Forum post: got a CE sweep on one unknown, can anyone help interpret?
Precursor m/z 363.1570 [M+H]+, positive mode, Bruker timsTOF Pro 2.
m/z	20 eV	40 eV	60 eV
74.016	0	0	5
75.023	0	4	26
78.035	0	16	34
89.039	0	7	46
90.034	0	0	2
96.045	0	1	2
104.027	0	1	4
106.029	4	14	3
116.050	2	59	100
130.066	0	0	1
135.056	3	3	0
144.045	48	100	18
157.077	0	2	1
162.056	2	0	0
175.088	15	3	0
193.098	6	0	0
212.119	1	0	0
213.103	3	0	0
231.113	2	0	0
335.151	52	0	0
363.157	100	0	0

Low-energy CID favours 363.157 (C19H19N6O2+), whereas high-energy CID favours 116.050 (C8H6N+).
1. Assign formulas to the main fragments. 175.088 C10H11N2O+, 144.045 C9H6NO+, 116.050 C8H6N+, 106.029 C6H4NO+, 89.039 C7H5+, 78.035 C5H4N+, 75.023 C6H3+
2. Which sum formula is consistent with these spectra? C19H18N6O2
3. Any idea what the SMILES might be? O=C(NC1CCN(C(=O)c2ccccn2)C1)c1cccc(-n2ccnn2)c1
